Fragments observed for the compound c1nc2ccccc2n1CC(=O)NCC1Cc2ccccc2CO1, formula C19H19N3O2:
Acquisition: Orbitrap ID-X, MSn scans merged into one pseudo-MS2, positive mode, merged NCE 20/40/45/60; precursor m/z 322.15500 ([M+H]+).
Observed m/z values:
65.03847;18  105.06975;25  119.06025;48  128.06192;15  129.06974;22  131.06028;44  218.09246;35  322.15492;100
